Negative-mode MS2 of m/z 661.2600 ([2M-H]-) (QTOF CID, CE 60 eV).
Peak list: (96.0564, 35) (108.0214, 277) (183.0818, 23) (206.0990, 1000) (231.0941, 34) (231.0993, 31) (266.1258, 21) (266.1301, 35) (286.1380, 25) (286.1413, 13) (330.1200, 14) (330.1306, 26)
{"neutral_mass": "331.1332", "formula": "C17H18FN3O3", "fragments": "266.1301 C16H16N3O-; 206.0990 C12H13FNO-; 96.0564 C4H6N3-", "rdbe": "10", "smiles": "CC1(C)CC1(C(=O)Nc1ccn(CC(=O)O)n1)c1ccc(F)cc1"}
